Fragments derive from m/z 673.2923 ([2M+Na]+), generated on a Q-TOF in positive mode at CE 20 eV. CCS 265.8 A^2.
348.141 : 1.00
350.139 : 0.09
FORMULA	C17H24FNO2S
